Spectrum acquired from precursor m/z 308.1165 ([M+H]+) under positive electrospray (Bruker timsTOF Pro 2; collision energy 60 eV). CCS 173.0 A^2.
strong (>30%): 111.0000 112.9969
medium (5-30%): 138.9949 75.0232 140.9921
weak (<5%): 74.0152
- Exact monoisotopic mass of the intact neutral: 307.1088
- Which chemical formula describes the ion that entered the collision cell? C15H19ClN3O2+
- Assign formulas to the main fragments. 138.9949 C7H4ClO+, 111.0000 C6H4Cl+, 75.0232 C6H3+, 74.0152 C6H2+
- Determine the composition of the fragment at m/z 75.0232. C6H3+
- Neutral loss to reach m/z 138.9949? C8H15N3O
- Neutral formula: C15H18ClN3O2
- Sum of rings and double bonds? 8
- Which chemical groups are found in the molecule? amide; urea; benzene ring; piperazine; aryl chloride
- Give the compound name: 4-(3-chlorobenzoyl)-N-cyclopropylpiperazine-1-carboxamide
- Any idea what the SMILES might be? O=C(NC1CC1)N1CCN(C(=O)c2cccc(Cl)c2)CC1
